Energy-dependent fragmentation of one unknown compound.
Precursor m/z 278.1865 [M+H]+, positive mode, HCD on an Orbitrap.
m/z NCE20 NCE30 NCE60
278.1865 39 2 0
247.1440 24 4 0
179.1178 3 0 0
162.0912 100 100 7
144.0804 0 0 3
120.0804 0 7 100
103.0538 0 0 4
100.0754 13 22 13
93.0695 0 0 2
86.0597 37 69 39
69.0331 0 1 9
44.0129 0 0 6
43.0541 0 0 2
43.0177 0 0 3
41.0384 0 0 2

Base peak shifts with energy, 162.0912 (C10H12NO+) first, then 120.0804 (C8H10N+) at the top of the ramp.
1. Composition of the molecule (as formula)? C15H23N3O2
2. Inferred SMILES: CNCCCC(=O)NC(C)c1cccc(NC(C)=O)c1
